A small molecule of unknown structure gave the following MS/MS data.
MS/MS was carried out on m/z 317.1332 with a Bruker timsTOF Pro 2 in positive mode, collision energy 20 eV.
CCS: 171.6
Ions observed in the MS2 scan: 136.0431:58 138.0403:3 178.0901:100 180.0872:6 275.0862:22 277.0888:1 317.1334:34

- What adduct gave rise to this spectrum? [M+H]+
- Neutral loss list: C3H6 (propene) to 275.0862
- Elemental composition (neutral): C14H21FN2O3S
- Annotated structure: CC(C)N(CCS(C)(=O)=O)CC(=O)Nc1ccc(F)cc1
- So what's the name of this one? N-(4-fluorophenyl)-2-[(2-methanesulfonylethyl)(propan-2-yl)amino]acetamide
